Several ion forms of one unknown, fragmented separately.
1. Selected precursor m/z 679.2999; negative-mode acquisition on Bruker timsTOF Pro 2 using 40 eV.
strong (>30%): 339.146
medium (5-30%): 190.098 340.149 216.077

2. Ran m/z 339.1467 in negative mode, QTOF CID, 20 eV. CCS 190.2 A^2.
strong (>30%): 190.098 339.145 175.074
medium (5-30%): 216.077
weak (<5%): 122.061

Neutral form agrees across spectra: 340.1536 from 679.2999 as [2M-H]-, 340.1540 from 339.1467 as [M-H]-.
Molecular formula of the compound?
C18H20N4O3
Product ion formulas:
from the [M-H]- precursor, 216.077 C11H10N3O2-, 190.098 C10H12N3O-
Predicted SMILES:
COc1cccc(NC(=O)Cc2c(C)nc3c(c2C)c(=O)[nH]n3C)c1
